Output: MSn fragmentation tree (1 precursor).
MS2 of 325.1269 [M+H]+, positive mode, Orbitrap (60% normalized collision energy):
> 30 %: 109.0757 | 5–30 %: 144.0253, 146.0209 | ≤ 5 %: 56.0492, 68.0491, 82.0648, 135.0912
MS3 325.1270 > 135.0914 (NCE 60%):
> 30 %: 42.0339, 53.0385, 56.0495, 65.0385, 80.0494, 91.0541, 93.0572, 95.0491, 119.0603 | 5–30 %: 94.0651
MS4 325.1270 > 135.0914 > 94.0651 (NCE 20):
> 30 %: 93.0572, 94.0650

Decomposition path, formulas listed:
C15H16F3N4O+ -(C7H5F3N2O)-> C8H11N2+ -(C2H3N)-> C6H8N+
1. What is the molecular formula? C15H15F3N4O
2. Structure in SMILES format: Cn1ncc2c1CCCN(C(=O)c1ncccc1C(F)(F)F)C2
